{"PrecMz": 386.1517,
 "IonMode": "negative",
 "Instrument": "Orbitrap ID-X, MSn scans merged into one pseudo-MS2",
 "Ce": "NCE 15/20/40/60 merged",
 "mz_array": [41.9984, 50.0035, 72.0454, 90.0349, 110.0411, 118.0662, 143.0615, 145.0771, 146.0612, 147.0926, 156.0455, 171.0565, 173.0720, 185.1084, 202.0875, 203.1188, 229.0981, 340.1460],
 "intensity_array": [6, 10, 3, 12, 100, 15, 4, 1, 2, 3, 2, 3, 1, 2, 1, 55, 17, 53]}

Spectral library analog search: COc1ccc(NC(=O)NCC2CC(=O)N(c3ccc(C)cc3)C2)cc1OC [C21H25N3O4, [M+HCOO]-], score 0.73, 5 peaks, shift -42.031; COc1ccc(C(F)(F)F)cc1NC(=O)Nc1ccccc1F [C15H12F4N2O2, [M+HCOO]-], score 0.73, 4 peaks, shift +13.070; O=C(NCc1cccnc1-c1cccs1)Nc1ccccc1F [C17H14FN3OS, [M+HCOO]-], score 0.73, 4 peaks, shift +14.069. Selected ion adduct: [M+HCOO]-. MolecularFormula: C19H20FN3O2. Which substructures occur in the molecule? amide, urea, benzene ring, aryl fluoride. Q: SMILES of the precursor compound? CCC(=O)N1CCc2ccc(NC(=O)Nc3ccccc3F)cc2C1.
